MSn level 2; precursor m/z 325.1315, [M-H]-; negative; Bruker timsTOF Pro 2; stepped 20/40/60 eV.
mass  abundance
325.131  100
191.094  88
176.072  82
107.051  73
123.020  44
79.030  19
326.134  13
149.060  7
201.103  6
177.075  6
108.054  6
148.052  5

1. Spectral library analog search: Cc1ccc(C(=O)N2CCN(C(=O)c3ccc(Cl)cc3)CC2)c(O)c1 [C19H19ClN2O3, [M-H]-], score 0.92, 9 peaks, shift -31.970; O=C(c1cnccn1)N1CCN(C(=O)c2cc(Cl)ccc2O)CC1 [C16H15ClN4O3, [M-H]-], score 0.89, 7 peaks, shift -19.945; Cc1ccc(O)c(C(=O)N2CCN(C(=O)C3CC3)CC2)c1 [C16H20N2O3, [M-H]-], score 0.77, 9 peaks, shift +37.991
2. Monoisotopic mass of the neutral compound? 326.1379
3. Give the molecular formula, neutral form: C17H18N4O3
4. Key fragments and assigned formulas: 191.094 C9H11N4O-; 176.072 C10H10NO2-; 107.051 C7H7O-
5. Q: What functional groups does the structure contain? amide; phenol; benzene ring; piperazine
6. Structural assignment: C1CN(C(=O)c2ccc(C)cc2O)CCN1C(=O)c1cnccn1
7. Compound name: 5-methyl-2-[4-(pyrazine-2-carbonyl)piperazine-1-carbonyl]phenol
